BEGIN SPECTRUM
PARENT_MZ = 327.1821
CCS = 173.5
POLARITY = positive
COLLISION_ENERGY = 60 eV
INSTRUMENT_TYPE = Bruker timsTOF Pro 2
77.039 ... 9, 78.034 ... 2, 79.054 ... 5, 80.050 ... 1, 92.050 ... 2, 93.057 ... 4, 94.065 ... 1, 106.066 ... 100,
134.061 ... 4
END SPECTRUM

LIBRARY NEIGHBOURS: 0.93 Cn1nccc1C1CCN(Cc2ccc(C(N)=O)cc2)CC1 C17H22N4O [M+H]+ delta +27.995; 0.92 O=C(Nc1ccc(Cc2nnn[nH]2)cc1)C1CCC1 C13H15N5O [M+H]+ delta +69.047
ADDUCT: [M+H]+
FORMULA: C18H22N4O2
FRAGMENTS: 134.061 C8H8NO+; 106.066 C7H8N+; 93.057 C6H7N+; 79.054 C6H7+; 77.039 C6H5+
SMILES: CCNC(=O)NCc1ccc(NC(=O)CCc2cccnc2)cc1
